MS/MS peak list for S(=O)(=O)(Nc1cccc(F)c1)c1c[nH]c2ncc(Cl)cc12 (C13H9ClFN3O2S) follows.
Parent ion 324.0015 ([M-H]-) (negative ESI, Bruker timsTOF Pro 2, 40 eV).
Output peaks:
{115.0300, 4}[C7H3N2-] {149.9998, 54} {151.0072, 100}[C7H4ClN2-] {165.9943, 9} {213.9608, 2}[C7H3ClN2O2S-]
